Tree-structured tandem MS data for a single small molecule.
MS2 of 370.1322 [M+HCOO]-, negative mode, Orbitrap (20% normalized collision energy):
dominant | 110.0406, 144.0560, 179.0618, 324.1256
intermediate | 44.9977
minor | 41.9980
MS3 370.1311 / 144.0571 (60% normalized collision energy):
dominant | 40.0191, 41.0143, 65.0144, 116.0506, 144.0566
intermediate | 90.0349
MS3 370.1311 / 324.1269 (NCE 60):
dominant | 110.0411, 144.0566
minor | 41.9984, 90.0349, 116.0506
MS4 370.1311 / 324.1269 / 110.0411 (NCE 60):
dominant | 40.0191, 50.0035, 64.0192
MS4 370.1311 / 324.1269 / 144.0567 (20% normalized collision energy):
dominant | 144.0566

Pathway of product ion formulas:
C18H17FN5O3-, minus C10H11FN2O3 gives C8H6N3-
C18H17FN5O3-, minus CH2O2 gives C17H15FN5O-, minus C11H10N4O gives C6H5FN-
C18H17FN5O3-, minus CH2O2 gives C17H15FN5O-, minus C9H9FN2O gives C8H6N3-
FORMULA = C17H16FN5O
SMILES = O=C(NCCn1ccc(-c2ccccn2)n1)Nc1ccc(F)cc1
